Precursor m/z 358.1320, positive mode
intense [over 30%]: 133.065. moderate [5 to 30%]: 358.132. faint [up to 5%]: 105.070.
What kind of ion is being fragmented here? [M+H]+
Write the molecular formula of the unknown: C19H20ClN3O2
Assigned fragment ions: 133.065 C9H9O+
Proposed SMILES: c1cc(CC)ccc1C(=O)N1CCN(C(=O)c2ccc(Cl)cn2)CC1
MS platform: Bruker timsTOF Pro 2
Collision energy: 20 eV
CCS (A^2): 184.8
